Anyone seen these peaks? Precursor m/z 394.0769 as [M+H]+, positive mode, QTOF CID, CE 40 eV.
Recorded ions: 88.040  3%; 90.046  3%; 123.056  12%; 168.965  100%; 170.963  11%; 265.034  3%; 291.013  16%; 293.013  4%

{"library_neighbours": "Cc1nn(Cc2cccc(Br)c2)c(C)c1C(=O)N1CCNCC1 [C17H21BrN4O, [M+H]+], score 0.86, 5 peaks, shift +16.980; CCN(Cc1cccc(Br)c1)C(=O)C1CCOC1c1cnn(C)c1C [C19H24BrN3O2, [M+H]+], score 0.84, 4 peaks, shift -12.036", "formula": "C17H20BrN3O3", "fragments": "291.013 C13H12BrN2O+; 168.965 C7H6Br+; 123.056 C6H7N2O+", "name": "3-(1-{1-[(3-bromophenyl)methyl]-3,5-dimethyl-1H-pyrazol-4-yl}-N-methylformamido)propanoic acid", "smiles": "Cc1nn(Cc2cccc(Br)c2)c(C)c1C(=O)N(C)CCC(=O)O"}
